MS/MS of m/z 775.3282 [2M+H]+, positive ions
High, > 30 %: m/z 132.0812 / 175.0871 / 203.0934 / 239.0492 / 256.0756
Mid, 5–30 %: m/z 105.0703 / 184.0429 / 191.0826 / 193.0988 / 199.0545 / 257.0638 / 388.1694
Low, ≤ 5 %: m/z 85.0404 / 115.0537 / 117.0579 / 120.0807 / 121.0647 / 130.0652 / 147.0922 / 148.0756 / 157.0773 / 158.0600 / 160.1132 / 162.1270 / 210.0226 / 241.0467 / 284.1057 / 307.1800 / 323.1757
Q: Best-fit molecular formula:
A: C20H25N3O3S
Q: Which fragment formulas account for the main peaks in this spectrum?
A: 184.0429 C8H10NO2S+, 175.0871 C10H11N2O+, 132.0812 C9H10N+
Q: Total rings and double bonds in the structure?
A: 10
Q: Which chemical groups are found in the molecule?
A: sulfonamide; urea; benzene ring
Q: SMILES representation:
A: Cc1cc(S(N)(=O)=O)ccc1CNC(=O)N1CC(C)(C)C1c1ccccc1
Q: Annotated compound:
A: 3,3-dimethyl-N-[(2-methyl-4-sulfamoylphenyl)methyl]-2-phenylazetidine-1-carboxamide
Q: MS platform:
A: Bruker timsTOF Pro 2
Q: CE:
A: 60 eV
Q: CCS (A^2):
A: 266.9
